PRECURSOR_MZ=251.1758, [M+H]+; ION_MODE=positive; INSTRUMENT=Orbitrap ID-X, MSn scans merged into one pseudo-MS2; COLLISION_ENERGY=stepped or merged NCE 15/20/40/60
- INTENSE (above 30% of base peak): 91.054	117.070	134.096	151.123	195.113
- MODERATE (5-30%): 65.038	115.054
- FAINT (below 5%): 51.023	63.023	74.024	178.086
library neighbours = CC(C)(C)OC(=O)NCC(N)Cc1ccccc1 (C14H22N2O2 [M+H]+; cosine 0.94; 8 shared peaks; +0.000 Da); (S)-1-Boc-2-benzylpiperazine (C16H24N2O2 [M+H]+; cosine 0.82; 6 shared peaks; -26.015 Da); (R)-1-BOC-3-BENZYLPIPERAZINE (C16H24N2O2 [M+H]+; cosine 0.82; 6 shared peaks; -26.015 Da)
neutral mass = 250.1681
candidate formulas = C7H22N8S (-1.2 ppm), C14H22N2O2 (+1.6 ppm), C11H23FN2O3 (-3.0 ppm)
formula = C14H22N2O2
fragments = 195.113 C10H15N2O2+; 151.123 C9H15N2+; 91.054 C7H7+
smiles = CC(C)(C)OC(=O)NC(CN)Cc1ccccc1
